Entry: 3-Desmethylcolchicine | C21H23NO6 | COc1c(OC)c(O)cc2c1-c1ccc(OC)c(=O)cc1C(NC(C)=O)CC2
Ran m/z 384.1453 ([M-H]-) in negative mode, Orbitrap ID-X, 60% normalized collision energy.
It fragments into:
(58.029, 25)
(224.047, 21)
(241.037, 12)
(251.033, 13)
(252.041, 42)
(269.032, 33)
(280.037, 100)
(283.047, 14)
(284.055, 13)
(296.056, 24)
(311.079, 38)
(339.074, 47)
